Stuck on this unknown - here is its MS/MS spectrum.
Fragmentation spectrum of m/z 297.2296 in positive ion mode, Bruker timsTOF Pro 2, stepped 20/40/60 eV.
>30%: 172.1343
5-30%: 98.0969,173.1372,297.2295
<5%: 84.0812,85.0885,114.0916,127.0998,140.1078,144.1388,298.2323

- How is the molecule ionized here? [M+H]+
- From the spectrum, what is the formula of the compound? C15H28N4O2
- SMILES: Cc1nnc(CN2CC(COC)OC(C)(C)C2)n1CCC
- Structure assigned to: 6-(methoxymethyl)-2,2-dimethyl-4-[(5-methyl-4-propyl-4H-1,2,4-triazol-3-yl)methyl]morpholine
